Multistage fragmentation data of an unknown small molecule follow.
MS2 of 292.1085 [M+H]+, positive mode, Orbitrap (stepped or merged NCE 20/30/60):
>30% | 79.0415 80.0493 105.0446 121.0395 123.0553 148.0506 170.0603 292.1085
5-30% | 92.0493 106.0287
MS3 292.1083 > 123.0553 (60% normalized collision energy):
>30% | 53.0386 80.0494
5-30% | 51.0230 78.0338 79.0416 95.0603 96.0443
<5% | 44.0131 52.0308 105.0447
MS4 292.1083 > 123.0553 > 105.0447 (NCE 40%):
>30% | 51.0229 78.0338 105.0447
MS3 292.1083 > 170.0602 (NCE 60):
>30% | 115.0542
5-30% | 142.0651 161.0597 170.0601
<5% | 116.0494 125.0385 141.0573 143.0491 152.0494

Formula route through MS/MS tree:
C17H14N3O2+ -(C11H7NO)-> C6H7N2O+ -(H2O)-> C6H5N2+
C17H14N3O2+ -(C6H6N2O)-> C11H8NO+
Best-fit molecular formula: C17H13N3O2. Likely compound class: Naphthalenes / Naphthols and derivatives. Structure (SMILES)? O=C(NN=Cc1c(O)ccc2ccccc12)c1ccncc1.
